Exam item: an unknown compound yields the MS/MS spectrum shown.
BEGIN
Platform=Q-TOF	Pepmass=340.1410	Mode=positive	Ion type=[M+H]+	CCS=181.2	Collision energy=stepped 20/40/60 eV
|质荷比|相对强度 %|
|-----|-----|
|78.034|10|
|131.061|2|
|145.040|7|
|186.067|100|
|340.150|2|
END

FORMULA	C17H17N5O3
SMILES	COC(=O)c1[nH]c(C)cc1NC(=O)c1cnn(-c2ccccn2)c1C
